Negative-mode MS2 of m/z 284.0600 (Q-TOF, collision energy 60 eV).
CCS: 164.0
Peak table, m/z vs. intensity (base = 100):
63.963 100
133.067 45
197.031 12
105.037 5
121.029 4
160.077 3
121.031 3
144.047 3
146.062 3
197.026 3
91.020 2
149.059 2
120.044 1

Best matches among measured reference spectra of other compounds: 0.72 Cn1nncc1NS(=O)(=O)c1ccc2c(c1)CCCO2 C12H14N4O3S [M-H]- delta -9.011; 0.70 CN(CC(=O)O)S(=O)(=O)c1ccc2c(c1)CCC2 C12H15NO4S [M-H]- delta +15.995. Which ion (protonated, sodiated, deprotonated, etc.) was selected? [M-H]-. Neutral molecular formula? C12H15NO5S. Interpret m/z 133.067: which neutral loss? C3H5NO4S. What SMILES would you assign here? CC1Cc2cc(S(=O)(=O)N(C)CC(=O)O)ccc2O1.
